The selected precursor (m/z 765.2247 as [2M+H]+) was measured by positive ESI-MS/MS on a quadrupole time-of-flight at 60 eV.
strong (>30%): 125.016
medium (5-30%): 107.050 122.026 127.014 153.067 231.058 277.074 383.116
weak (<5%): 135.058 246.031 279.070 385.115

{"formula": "C21H19ClN2O3", "smiles": "n1(Cc2ccccc2Cl)cc(C(=O)N(C)Cc2ccc(O)cc2)ccc1=O"}
